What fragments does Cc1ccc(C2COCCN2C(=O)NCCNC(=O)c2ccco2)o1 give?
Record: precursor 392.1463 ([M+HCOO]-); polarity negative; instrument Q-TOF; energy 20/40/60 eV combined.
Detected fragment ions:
179.046 (100, C8H7N2O3-), 346.140 (97, C17H20N3O5-), 166.087 (68, C9H12NO2-), 136.076 (13, C8H10NO-), 138.056 (8, C7H8NO2-), 95.050 (5, C6H7O-), 124.076 (4, C7H10NO-), 121.052 (3)
